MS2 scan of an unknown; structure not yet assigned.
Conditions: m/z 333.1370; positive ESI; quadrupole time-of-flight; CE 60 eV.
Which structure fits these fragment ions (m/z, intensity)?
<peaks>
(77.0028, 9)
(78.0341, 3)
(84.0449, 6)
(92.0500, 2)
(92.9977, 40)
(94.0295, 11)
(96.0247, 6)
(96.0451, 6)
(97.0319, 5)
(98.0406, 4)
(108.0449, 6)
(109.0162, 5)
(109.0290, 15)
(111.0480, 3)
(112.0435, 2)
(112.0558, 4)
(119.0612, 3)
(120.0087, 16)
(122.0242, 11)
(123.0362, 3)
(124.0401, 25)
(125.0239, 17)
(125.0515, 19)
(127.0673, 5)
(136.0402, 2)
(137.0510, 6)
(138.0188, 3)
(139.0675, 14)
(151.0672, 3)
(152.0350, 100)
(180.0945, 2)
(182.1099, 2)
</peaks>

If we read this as [M+H]+, the neutral should be 333.1370 - 1.0073 = 332.1297 Da.
Formula: C16H17FN4O3, +3.8 ppm, RDBE 10 (one of 66 candidates at 10 ppm).
MS2 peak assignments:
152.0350 C7H6NO3+, loss of C9H12FN3
139.0675 C7H8FN2+, loss of C9H10N2O3
125.0515 C6H6FN2+, loss of C10H12N2O3
109.0290 C6H5O2+, loss of C10H13FN4O
108.0449 C6H6NO+, loss of C10H12FN3O2
96.0247 C5H3FN+, loss of C11H15N3O3
92.9977 C5HO2+, loss of C11H17FN4O
Cleavage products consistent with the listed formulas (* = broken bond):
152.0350 *C(=O)c1c[nH]c(=O)cc1OC
96.0247 *c1cncc(F)c1
Everything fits COc1cc(=O)[nH]cc1C(=O)N1CCN(c2cncc(F)c2)CC1, a C16H17FN4O3 molecule.
Some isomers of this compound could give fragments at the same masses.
